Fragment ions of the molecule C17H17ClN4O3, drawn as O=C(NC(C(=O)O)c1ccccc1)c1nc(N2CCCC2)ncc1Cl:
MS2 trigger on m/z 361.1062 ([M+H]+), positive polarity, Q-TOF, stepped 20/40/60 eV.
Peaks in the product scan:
Dominant [above 30% of base peak]: 361.1069 [C17H18ClN4O3+],182.0489 [C8H9ClN3+],140.0017 [C5H3ClN3+]
Intermediate [5-30%]: 315.1018 [C16H16ClN4O+],227.0705,79.0553 [C6H7+],107.0501 [C7H7O+],135.0450 [C8H7O2+],112.9908 [C4H2ClN2+],128.0016 [C4H3ClN3+]
Minor [below 5%]: 184.0643 [C8H11ClN3+],77.0395 [C6H5+],87.9955,210.0438 [C9H9ClN3O+],106.0659 [C7H8N+],85.9799
Collision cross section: 187.2
